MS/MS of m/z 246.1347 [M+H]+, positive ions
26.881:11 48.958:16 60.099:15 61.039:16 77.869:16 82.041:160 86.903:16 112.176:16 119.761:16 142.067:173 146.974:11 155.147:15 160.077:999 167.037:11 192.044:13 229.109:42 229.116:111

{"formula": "C12H15N5O", "rdbe": "8", "groups": "amide, primary amine, benzene ring", "smiles": "C(=O)(Nc1cccc(CN)c1)C(C)n1cncn1", "instrument": "Bruker timsTOF Pro 2", "collision_energy": "20 eV", "ccs": "211.4"}
